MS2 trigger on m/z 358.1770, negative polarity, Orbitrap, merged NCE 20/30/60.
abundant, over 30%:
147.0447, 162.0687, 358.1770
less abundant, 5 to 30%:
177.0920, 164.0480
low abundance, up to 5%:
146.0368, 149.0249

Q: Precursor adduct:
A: [M-H]-
Q: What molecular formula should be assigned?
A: C19H25N3O4
Q: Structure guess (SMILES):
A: COc1cc2c(cc1OC)C(CC(=O)O)N(Cc1cn(C)nc1C)CC2
